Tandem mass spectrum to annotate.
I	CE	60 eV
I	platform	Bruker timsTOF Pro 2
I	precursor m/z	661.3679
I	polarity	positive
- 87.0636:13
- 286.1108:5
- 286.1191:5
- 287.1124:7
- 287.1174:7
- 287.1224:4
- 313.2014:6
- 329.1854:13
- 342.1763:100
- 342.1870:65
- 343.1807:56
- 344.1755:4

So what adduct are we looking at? [2M+Na]+
Exact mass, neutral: 319.1896
What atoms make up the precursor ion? C34H50N6NaO6+
Main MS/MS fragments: 286.1191 C15H16N3O3+
Which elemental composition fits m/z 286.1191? C15H16N3O3+
Anyone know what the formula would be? C17H25N3O3
IHD? 7
What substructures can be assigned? amide; nitrile
Predicted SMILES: CC(OCC1CCCO1)C(=O)Nc1cc(C#N)cn1C(C)(C)C
Common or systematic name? N-(1-tert-butyl-4-cyano-1H-pyrrol-2-yl)-2-[(oxolan-2-yl)methoxy]propanamide
